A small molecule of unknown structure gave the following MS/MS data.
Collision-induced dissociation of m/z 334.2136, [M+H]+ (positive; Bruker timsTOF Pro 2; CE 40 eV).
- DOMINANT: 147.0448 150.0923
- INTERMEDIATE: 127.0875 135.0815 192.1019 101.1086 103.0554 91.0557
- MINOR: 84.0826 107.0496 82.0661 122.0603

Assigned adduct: [M+H]+. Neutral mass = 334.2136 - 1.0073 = 333.2063 Da.
Searched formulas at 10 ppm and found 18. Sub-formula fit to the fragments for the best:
C11H27N9OS +1.2 ppm, 93%
C18H27N3O3 +3.2 ppm, 100%
C13H28ClN7O +5.8 ppm, 64%
C13H25F2N7O -7.6 ppm, 97%
C15H29ClFN5 -9.7 ppm, 93%
Consensus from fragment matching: C18H27N3O3 (+3.2 ppm error, RDBE 7).
Taking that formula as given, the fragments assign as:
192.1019 C11H14NO2+, loss of C7H14N2O
150.0923 C9H12NO+, loss of C9H16N2O2
147.0448 C9H7O2+, loss of C9H21N3O
135.0815 C9H11O+, loss of C9H17N3O2
127.0875 C6H11N2O+, loss of C12H17NO2
All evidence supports C18H27N3O3 with the connectivity CCOc1ccccc1C(CC(=O)N1CCC(CN)C1)NC(C)=O.
